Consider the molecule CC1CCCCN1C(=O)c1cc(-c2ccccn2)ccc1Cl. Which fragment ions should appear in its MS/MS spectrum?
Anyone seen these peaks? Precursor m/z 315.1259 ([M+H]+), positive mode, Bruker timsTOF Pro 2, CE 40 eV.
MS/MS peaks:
+++ >30%: m/z 188.027,216.022
++ 5-30%: m/z 190.042,233.049
+ <5%: m/z 200.027,315.126
